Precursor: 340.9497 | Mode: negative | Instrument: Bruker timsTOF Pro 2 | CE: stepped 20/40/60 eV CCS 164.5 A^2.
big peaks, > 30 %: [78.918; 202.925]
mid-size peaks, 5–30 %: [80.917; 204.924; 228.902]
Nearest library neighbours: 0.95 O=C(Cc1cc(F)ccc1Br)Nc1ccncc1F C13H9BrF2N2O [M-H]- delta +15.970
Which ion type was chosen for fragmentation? [M-H]-
What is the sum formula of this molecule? C13H9BrClFN2O
Annotate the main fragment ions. 78.918 Br-
What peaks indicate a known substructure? 78.918 = bromide
Unsaturation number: 9
What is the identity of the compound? 2-(2-bromo-5-chlorophenyl)-N-(3-fluoropyridin-4-yl)acetamide
Tentative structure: O=C(Cc1cc(Cl)ccc1Br)Nc1ccncc1F
